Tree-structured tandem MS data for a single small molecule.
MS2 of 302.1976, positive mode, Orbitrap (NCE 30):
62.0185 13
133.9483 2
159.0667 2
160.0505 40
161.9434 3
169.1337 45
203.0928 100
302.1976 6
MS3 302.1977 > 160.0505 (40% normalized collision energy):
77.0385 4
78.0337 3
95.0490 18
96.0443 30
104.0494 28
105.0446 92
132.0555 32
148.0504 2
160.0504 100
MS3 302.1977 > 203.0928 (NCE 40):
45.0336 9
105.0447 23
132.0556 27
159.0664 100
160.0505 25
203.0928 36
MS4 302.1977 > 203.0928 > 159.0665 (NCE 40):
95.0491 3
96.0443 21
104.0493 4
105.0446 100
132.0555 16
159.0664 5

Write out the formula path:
C16H24N5O+ -(C8H18N2)-> C8H6N3O+
C16H24N5O+ -(C6H13N)-> C10H11N4O+ -(C2H4O)-> C8H7N4+
Question: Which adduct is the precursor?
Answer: [M+H]+
Question: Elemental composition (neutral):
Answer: C16H23N5O
Question: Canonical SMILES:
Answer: CC1CCCN(CCNC(=O)c2c(N)nn3ccccc23)C1
